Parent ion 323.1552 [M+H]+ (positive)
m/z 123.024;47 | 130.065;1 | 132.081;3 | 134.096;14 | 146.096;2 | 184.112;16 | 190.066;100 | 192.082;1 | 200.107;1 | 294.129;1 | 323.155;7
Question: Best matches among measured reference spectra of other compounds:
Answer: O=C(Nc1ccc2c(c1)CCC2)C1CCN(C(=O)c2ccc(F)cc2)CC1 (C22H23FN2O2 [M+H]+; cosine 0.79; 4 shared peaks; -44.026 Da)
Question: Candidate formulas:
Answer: C13H27N2O3PS (-0.2 ppm), C20H19FN2O (-0.7 ppm), C14H27ClN2O2S (-0.8 ppm), C7H18F4N8O2 (-3.0 ppm), C8H22F3N6O2P (-4.6 ppm); 20 CHNOPSFCl formulas within 5 ppm
Question: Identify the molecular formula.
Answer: C20H19FN2O
Question: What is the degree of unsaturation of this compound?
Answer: 12
Question: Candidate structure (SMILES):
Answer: O=C(NCC#CCN1CCc2ccccc2C1)c1cccc(F)c1
Question: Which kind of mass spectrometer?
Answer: Orbitrap ID-X
Question: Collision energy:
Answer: NCE 30
